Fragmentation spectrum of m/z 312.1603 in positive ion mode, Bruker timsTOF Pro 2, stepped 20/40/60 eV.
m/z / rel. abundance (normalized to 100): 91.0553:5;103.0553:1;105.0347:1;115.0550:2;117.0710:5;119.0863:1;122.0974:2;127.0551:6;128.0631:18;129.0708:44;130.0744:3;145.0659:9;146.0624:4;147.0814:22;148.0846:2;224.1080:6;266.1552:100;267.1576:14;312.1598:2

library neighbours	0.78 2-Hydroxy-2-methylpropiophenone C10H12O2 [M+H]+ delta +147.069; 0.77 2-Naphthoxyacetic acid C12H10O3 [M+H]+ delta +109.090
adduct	[M+H]+
neutral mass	311.1521
candidate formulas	C12H21N7OS (+0.6 ppm), C19H21NO3 (+2.8 ppm), C11H26ClN5OS (-5.3 ppm), C14H21F4NO2 (+7.0 ppm), C16H25NO3S (-8.0 ppm); 27 CHNOPSFCl formulas within 10 ppm
formula	C19H21NO3
fragments	266.1552 C18H20NO+; 224.1080 C15H14NO+; 147.0814 C10H11O+; 145.0659 C10H9O+; 129.0708 C10H9+; 128.0631 C10H8+; 127.0551 C10H7+; 91.0553 C7H7+
smiles	CC(C)c1ccccc1C(=O)Nc1cccc(C(C)C(=O)O)c1
